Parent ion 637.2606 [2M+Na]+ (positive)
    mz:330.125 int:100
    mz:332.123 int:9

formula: C15H21N3O2S
instrument: Bruker timsTOF Pro 2
collision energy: 60 eV
ccs: 244.0
